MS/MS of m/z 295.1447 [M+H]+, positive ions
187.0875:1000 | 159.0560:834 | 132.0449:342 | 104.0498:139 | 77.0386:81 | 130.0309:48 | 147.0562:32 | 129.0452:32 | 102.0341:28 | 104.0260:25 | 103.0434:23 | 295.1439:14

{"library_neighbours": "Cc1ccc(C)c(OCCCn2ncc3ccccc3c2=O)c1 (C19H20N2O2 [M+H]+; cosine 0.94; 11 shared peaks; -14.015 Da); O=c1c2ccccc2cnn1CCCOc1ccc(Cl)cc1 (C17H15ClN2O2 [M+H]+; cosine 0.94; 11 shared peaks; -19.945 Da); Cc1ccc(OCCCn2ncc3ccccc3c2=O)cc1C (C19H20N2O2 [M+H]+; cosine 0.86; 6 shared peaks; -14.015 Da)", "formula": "C18H18N2O2", "fragments": "187.0875 C11H11N2O+; 159.0560 C9H7N2O+; 147.0562 C8H7N2O+; 130.0309 C8H4NO+; 77.0386 C6H5+", "diagnostic_ions": "77.0386 = phenyl", "rdbe": "11", "smiles": "Cc1cccc(OCCCn2ncc3ccccc3c2=O)c1", "instrument": "Bruker timsTOF Pro 2", "collision_energy": "stepped 20/40/60 eV", "ccs": "168.7"}
